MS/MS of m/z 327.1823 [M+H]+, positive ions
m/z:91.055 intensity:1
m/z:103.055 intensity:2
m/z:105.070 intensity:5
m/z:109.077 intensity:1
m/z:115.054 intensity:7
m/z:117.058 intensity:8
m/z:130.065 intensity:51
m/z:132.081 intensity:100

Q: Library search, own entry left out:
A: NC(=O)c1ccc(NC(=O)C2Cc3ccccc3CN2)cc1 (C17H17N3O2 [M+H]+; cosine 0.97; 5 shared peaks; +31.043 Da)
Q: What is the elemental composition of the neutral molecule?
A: C18H22N4O2
Q: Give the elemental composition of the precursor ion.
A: C18H23N4O2+
Q: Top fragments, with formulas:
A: 132.081 C9H10N+; 130.065 C9H8N+; 117.058 C8H7N+; 115.054 C9H7+; 105.070 C8H9+
Q: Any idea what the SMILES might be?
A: CC(=O)N1Cc2ccccc2CC1C(=O)NCCCn1cccn1
Q: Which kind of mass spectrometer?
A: Bruker timsTOF Pro 2
Q: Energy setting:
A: 60 eV
Q: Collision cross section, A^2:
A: 175.3
